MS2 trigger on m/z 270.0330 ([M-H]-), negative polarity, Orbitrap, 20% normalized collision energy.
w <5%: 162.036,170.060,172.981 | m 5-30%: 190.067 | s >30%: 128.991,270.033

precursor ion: C12H10ClFNO3-
fragments: 190.067 C11H9FNO-; 128.991 C6H3ClF-
formula: C12H11ClFNO3
smiles: c1(C(=O)N2CCCC2C(=O)O)cccc(F)c1Cl
